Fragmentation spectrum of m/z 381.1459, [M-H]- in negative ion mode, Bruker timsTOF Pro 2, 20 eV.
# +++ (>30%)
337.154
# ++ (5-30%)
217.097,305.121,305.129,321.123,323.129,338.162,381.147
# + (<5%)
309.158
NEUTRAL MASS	382.1529
PRECURSOR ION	C21H21N2O5-
FORMULA	C21H22N2O5
RDBE	12
SMILES	COc1ccc(C(=O)N2CCCC2)cc1NC(=O)c1cccc(CC(=O)O)c1
